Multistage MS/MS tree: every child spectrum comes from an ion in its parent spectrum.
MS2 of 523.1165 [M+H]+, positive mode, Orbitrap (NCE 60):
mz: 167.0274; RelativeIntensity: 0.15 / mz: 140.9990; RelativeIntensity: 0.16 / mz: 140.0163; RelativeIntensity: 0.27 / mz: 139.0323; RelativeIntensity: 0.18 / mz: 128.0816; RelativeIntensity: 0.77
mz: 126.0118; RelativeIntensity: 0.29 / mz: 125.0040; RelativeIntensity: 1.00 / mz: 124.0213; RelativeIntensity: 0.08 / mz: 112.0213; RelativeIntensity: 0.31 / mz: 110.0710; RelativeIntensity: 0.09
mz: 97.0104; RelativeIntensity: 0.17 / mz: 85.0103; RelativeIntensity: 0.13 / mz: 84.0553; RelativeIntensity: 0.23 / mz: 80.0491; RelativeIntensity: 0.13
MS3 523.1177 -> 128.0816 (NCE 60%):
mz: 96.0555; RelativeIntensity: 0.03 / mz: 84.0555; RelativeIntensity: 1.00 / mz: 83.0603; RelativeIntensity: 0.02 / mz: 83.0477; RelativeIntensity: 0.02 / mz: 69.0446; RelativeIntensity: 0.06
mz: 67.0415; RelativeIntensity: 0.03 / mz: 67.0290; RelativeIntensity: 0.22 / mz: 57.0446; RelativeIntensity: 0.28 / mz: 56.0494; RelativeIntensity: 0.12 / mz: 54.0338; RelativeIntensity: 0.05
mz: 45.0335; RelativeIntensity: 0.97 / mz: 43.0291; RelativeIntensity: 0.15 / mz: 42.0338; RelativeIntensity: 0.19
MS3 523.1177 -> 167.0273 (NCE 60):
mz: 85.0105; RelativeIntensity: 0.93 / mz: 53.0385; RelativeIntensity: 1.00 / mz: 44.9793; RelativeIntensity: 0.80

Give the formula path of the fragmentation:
C19H23N8O6S2+ -(C14H13N5O5S2)-> C5H10N3O+
C19H23N8O6S2+ -(C12H16N6O5S)-> C7H7N2OS+
{"formula": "C19H22N8O6S2", "smiles": "CON=C(C(=O)NC1C(=O)N2C(C(=O)O)=C(Cn3ccc(=N)n3CCO)CSC12)c1csc(N)n1", "name": "cefoselisum"}
